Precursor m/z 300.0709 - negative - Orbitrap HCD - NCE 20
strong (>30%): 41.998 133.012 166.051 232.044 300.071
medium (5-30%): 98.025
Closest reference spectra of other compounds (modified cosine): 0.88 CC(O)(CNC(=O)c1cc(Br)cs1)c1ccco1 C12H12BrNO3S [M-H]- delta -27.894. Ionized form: [M-H]-. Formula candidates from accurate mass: C9H21ClN3O2PS (+0.4 ppm), C16H15NO3S (+3.0 ppm), C14H17F2NS2 (+3.7 ppm); 18 CHNOPSFCl formulas within 5 ppm. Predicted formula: C16H15NO3S. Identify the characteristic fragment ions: 41.998 = cyanate. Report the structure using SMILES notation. CC(O)(CNC(=O)c1cc2ccccc2s1)c1ccco1. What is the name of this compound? N-[2-(furan-2-yl)-2-hydroxypropyl]-1-benzothiophene-2-carboxamide.
